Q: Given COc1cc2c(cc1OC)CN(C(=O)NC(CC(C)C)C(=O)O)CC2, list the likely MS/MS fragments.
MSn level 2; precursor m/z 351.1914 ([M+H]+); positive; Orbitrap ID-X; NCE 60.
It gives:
[146.060,28%] [C9H8NO+] [174.055,37%] [C10H8NO2+] [176.071,85%] [C10H10NO2+] [187.063,42%] [C11H9NO2+] [189.079,100%] [C11H11NO2+] [190.050,62%] [C10H8NO3+] [204.066,48%] [C11H10NO3+] [205.074,93%] [C11H11NO3+]
